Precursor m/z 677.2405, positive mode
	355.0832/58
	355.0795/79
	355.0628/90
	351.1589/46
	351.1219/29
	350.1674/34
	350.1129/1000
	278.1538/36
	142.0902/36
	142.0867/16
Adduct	[2M+Na]+
Formula	C14H21N3O4S
Groups	amide; sulfonamide; benzene ring
Smiles	C(C)(NC(=O)c1ccc(S(=O)(=O)N(C)C)cc1)C(=O)NCC
Name	2-{[4-(dimethylsulfamoyl)phenyl]formamido}-N-ethylpropanamide
Instrument	Bruker timsTOF Pro 2
Collision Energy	20/40/60 eV combined
Ccs	251.1
